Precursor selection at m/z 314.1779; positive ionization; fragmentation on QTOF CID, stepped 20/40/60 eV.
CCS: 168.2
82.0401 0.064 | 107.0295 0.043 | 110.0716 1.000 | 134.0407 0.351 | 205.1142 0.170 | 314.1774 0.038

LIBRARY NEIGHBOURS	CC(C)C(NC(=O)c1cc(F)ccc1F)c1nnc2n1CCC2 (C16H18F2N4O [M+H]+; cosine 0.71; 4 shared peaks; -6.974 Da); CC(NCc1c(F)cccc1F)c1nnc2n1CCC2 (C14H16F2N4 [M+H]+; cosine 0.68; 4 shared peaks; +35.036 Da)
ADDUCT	[M+H]+
CANDIDATE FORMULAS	C14H29F2NS2 (-1.0 ppm), C17H20FN5 (+1.1 ppm), C12H27NO8 (-9.7 ppm); 25 CHNOPSFCl formulas within 10 ppm
FORMULA	C17H20FN5
FRAGMENTS	205.1142 C12H14FN2+; 134.0407 C8H5FN+; 110.0716 C5H8N3+; 107.0295 C7H4F+; 82.0401 C3H4N3+
RDBE	10
SMILES	CC(C)C(NCc1cc(C#N)ccc1F)c1nnc2n1CCC2
